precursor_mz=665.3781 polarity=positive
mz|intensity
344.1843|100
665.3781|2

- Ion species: [2M+Na]+
- what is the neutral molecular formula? C18H27NO4
- Instrument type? Bruker timsTOF Pro 2
- Energy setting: 20/40/60 eV combined
- Collision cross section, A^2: 268.4
